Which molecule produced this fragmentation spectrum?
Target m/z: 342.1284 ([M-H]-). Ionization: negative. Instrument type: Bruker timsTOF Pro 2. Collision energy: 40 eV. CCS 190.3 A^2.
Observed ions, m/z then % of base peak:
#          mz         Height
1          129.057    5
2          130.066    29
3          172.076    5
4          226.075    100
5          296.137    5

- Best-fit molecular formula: C18H21N3O2S
- Putative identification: 6-methyl-2-[4-(pyrrolidine-1-carbonyl)-1,3-thiazolidine-3-carbonyl]-1H-indole
- Translate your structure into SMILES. Cc1ccc2cc(C(=O)N3CSCC3C(=O)N3CCCC3)[nH]c2c1
